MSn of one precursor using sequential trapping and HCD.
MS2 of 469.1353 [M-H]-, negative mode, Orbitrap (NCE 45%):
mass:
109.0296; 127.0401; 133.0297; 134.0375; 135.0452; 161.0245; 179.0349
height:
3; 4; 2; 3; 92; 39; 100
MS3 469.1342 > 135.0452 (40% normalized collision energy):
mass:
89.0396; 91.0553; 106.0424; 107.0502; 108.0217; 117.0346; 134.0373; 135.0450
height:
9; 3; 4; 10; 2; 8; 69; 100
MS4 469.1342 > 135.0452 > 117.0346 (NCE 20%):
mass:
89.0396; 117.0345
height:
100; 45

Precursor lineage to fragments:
C21H25O12- -(C13H18O10)-> C8H7O2- -(H2O)-> C8H5O-
Question: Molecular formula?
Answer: C21H26O12
Question: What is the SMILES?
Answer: O=C(C=Cc1ccc(O)c(O)c1)OC1C(O)C=CC(OC2OC(CO)C(O)C(O)C2O)C1O
